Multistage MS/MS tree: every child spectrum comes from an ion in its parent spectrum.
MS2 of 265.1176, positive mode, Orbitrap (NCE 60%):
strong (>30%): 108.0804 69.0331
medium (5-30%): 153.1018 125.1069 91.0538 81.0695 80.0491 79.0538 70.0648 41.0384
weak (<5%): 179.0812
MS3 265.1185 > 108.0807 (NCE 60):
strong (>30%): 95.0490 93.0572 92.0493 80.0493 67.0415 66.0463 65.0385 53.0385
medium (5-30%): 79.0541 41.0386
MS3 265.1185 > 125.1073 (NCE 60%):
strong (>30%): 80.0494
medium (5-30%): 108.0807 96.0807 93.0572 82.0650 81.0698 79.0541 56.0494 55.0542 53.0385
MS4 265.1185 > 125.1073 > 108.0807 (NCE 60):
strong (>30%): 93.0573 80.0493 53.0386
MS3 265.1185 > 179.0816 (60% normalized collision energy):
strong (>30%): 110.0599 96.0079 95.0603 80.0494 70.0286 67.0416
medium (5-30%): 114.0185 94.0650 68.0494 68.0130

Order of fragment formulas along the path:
C13H17N2O4+ -(C6H7NO4)-> C7H10N+
C13H17N2O4+ -(C6H4O4)-> C7H13N2+ -(H3N)-> C7H10N+
C13H17N2O4+ -(C4H6O2)-> C9H11N2O2+
ADDUCT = [M+H]+
FORMULA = C13H16N2O4
SMILES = O=C(O)c1ncoc1C1CCCN(C(=O)C2CC2)C1
